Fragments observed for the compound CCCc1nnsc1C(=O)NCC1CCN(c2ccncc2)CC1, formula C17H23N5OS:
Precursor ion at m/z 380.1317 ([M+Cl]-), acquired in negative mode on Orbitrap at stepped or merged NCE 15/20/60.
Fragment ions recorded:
strong (>30%): 344.1547 [C17H22N5OS-] 99.0267
medium (5-30%): 380.1323 69.9877
